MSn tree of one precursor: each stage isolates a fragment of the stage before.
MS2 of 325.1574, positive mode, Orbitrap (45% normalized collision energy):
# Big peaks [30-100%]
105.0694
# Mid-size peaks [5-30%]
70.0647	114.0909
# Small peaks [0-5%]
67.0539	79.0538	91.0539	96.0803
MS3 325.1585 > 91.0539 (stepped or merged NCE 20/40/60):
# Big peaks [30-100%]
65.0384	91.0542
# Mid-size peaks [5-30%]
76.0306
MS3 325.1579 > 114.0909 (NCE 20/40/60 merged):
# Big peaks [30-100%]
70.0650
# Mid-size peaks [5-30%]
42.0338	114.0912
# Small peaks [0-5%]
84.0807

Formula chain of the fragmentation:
C16H25N2O3S+ -(C9H18N2O3S)-> C7H7+
C16H25N2O3S+ -(C10H13NO2S)-> C6H12NO+
1. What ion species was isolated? [M+H]+
2. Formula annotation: C16H24N2O3S
3. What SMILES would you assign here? O=S(=O)(CCc1ccccc1)NC1CN(C2CCOCC2)C1
